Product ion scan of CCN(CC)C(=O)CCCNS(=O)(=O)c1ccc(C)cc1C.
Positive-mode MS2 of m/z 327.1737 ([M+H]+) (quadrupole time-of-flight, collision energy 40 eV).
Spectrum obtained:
<pre>
'142.1232' '100' = C8H16NO+
'105.0702' '46' = C8H9+
'103.0546' '3' = C8H7+
'100.0762' '24' = C5H10NO+
'79.0546' '5'
'77.0388' '4' = C6H5+
'74.0968' '9' = C4H12N+
'72.0447' '13' = C3H6NO+
</pre>
